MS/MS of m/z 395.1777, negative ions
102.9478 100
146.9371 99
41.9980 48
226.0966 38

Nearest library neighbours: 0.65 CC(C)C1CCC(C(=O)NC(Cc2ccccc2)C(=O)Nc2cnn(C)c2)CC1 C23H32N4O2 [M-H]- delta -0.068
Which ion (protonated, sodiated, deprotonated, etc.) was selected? [M-H]-
Top-ranked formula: C23H25FN2O3
Which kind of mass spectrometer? Orbitrap ID-X
CE: NCE 45%
